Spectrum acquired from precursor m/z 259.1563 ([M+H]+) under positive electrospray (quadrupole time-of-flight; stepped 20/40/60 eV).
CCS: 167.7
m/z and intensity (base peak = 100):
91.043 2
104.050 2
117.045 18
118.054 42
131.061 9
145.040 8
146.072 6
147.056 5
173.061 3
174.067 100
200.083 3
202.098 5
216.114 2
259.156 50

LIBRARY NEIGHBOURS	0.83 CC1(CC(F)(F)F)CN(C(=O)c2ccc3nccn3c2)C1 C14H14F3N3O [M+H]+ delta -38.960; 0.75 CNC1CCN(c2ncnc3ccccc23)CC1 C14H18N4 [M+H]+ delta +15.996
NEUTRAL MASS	258.1481
CANDIDATE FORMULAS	C6H20ClFN8 (+2.6 ppm), C14H18N4O (+3.7 ppm), C14H26S2 (+5.5 ppm); 11 CHNOPSFCl formulas within 10 ppm
FORMULA	C14H18N4O
SMILES	CN(C)CC1CN(C(=O)c2cnc3cc[nH]c3c2)C1
NAME	dimethyl[(1-{1H-pyrrolo[3,2-b]pyridine-6-carbonyl}azetidin-3-yl)methyl]amine
